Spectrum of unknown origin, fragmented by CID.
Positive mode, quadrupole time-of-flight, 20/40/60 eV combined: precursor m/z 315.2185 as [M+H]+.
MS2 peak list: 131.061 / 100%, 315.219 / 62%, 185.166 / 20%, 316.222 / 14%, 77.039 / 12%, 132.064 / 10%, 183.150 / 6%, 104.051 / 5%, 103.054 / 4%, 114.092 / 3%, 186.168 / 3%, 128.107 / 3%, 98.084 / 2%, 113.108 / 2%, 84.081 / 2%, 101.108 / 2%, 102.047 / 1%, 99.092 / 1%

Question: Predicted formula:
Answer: C18H26N4O
Question: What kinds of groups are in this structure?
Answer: tertiary amine; benzene ring; piperazine; pyrazole
Question: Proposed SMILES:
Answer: CC1CN(C2CCOCC2)CCN1Cc1ccc2cn[nH]c2c1
Question: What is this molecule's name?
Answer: 6-{[(2S)-2-methyl-4-(oxan-4-yl)piperazin-1-yl]methyl}-1H-indazole
